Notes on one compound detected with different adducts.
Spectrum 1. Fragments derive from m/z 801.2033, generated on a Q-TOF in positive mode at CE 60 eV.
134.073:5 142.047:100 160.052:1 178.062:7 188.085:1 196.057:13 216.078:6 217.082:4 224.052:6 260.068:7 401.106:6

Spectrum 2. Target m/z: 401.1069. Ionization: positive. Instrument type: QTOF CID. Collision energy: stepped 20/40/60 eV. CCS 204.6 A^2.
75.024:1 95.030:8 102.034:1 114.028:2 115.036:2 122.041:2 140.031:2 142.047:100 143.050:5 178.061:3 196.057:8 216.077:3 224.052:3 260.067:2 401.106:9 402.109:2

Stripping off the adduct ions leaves 400.0980 from 801.2033 as [2M+H]+; 400.0996 from 401.1069 as [M+H]+.
1. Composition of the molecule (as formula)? C19H14F2N4O4
2. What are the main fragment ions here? from the [M+H]+ precursor, 224.052 C11H8F2NO2+; 196.057 C10H8F2NO+; 178.061 C8H8N3O2+; 142.047 C7H6F2N+
3. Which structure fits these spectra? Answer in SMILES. O=C(Nc1ccc(-c2noc(=O)[nH]2)cc1)C1CC(=O)N(c2ccc(F)cc2F)C1
